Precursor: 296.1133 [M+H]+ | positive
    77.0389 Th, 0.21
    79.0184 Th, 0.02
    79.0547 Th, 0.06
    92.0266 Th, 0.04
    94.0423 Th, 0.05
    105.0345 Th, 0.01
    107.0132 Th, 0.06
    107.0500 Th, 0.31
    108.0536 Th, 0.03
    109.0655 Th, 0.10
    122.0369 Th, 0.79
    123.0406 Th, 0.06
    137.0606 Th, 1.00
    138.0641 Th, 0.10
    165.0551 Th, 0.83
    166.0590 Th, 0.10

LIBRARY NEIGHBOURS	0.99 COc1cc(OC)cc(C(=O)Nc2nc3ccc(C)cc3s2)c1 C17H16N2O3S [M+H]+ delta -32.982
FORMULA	C14H17NO6
FRAGMENTS	165.0551 C9H9O3+, 137.0606 C8H9O2+, 122.0369 C7H6O2+, 107.0500 C7H7O+, 77.0389 C6H5+
SMILES	COc1cc(OC)cc(C(=O)N2CCOC(C(=O)O)C2)c1
INSTRUMENT	Bruker timsTOF Pro 2
COLLISION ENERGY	40 eV
CCS	165.8
